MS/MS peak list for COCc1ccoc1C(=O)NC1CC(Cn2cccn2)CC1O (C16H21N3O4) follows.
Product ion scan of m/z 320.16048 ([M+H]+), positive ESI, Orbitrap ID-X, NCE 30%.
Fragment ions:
- intense [above 30% of base peak]: 69.04468 [C3H5N2+],79.05418 [C6H7+],96.08076 [C6H10N+],114.09137 [C6H12NO+],147.09174 [C9H11N2+],165.10234 [C9H13N2O+]
- moderate [5-30%]: 97.06476 [C6H9O+],124.03933 [C6H6NO2+],175.05046 [C9H7N2O2+],192.07683 [C9H10N3O2+],202.08646 [C12H12NO2+],220.09714 [C12H14NO3+],270.12402 [C15H16N3O2+],288.13464 [C15H18N3O3+],302.15018 [C16H20N3O3+]
- faint [below 5%]: 109.02849 [C6H5O2+]
